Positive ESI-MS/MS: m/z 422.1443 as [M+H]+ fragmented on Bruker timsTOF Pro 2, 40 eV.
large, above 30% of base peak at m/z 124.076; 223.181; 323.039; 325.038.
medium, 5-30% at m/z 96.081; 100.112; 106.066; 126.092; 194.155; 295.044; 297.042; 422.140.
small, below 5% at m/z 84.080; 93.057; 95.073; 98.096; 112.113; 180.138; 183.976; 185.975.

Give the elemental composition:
C20H28BrN3O2
SMILES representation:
C1CN(CC(=O)Nc2cccc(Br)c2)CCC1C(=O)N1CCCCCC1
